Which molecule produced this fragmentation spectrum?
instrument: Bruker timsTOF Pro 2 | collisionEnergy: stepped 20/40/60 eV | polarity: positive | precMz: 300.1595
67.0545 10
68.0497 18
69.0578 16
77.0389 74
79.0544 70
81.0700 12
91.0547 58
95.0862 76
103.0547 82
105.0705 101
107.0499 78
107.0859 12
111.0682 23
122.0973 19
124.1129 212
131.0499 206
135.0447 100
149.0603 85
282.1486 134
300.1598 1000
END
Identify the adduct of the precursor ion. [M+H]+
Composition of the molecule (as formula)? C18H21NO3
Structure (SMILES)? O=C(O)c1ccc(CCC(=O)N2CC3CC=CCC3C2)cc1
Name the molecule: 4-[3-(2,3,3a,4,7,7a-hexahydro-1H-isoindol-2-yl)-3-oxopropyl]benzoic acid
